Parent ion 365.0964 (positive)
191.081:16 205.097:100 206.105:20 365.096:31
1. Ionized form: [M+H]+
2. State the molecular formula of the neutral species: C17H17FN2O4S
3. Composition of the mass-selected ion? C17H18FN2O4S+
4. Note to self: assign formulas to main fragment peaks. 206.105 C11H14N2O2+; 205.097 C11H13N2O2+; 191.081 C10H11N2O2+
5. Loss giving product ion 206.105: C6H4FO2S
6. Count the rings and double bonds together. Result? 10
7. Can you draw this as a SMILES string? COc1ccc(NS(=O)(=O)c2ccccc2F)cc1N1CCCC1=O
8. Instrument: Orbitrap ID-X
9. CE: NCE 30
